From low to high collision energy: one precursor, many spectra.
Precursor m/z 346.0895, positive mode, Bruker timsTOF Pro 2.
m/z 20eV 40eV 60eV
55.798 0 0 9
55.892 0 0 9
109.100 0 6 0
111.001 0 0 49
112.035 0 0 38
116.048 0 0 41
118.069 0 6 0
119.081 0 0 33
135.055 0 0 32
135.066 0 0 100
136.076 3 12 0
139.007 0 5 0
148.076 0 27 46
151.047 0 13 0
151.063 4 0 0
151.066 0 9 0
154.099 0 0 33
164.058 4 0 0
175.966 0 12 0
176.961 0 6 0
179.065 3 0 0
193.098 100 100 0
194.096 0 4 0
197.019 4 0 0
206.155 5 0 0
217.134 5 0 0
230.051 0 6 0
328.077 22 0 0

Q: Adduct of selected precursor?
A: [M+H]+
Q: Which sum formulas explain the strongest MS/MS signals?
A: 328.077 C15H19ClNO3S+, 154.099 C9H14O2+, 151.047 C8H9NS+, 136.076 C8H10NO+, 111.001 C6H4Cl+
Q: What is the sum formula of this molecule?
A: C15H20ClNO4S
Q: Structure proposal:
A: O=C(O)CCCC1CCCCN1S(=O)(=O)c1ccc(Cl)cc1
